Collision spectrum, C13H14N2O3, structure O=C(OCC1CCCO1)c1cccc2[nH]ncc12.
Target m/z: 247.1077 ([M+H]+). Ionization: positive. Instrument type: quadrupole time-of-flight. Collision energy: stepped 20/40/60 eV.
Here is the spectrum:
# m/e;Int.;ion
65.039;3;C5H5+
90.034;16;
92.050;31;
117.045;25;C7H5N2+
119.061;34;C7H7N2+
145.040;54;C8H5N2O+
163.051;100;C8H7N2O2+
247.108;57;C13H15N2O3+
CCS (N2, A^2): 159.9
